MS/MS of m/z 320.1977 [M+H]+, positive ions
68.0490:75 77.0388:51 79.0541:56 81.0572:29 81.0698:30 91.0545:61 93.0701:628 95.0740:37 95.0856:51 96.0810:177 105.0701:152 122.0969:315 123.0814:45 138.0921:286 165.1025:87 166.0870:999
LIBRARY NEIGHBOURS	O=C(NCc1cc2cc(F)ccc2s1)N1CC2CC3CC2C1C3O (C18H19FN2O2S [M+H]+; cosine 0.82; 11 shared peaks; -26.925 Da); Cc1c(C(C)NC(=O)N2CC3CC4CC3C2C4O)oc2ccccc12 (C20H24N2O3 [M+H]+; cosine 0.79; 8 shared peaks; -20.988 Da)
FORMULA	C17H25N3O3
FRAGMENTS	166.0870 C9H12NO2+, 122.0969 C8H12N+, 93.0701 C7H9+
RDBE	7
GROUPS	alcohol; urea; pyrrolidine
SMILES	CCC(NC(=O)N1CC2CC3CC2C1C3O)c1c(C)noc1C
NAME	N-[1-(3,5-dimethyl-1,2-oxazol-4-yl)propyl]-2-hydroxy-4-azatricyclo[4.2.1.0,3,7]nonane-4-carboxamide
INSTRUMENT	Bruker timsTOF Pro 2
COLLISION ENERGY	40 eV
CCS	174.4
